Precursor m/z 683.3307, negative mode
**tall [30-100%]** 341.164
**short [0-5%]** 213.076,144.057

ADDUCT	[2M-H]-
FORMULA	C18H22N4O3
PRECURSOR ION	C36H43N8O6-
SMILES	c1n[nH]c(-c2ccc(C(=O)N3CCOCC3C3CCCC3O)cc2)n1
INSTRUMENT	Bruker timsTOF Pro 2
COLLISION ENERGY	60 eV
CCS	250.2
